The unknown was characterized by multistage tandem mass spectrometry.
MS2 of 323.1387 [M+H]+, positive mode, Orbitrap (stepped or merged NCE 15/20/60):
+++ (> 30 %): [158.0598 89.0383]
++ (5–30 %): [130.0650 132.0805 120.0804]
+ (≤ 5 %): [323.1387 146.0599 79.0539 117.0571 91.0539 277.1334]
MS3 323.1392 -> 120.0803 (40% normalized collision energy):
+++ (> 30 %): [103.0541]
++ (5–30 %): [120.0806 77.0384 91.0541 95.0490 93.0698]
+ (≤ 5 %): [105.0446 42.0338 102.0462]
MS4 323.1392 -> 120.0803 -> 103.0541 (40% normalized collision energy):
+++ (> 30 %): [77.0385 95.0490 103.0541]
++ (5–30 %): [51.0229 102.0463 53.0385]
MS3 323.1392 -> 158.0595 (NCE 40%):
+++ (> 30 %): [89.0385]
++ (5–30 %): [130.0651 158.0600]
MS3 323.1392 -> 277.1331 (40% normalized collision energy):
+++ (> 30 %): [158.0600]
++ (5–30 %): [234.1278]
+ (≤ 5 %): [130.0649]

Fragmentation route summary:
C19H19N2O3+ -(C11H9NO3)-> C8H10N+ -(H3N)-> C8H7+
C19H19N2O3+ -(C9H11NO2)-> C10H8NO+
C19H19N2O3+ -(CH2O2)-> C18H17N2O+
Give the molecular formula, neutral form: C19H18N2O3
What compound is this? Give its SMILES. Cn1c(C(=O)NC(Cc2ccccc2)C(=O)O)cc2ccccc21
What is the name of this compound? EiM08-36801
